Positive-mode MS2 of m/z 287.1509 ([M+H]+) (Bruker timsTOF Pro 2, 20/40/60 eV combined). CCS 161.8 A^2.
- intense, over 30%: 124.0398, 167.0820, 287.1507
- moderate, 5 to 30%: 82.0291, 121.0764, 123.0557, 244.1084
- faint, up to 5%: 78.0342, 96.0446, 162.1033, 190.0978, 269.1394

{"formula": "C15H18N4O2", "smiles": "Cc1nc(C(=O)N2CCN(c3ccccn3)CC2)c(C)o1", "name": "1-(2,5-dimethyl-1,3-oxazole-4-carbonyl)-4-(pyridin-2-yl)piperazine"}
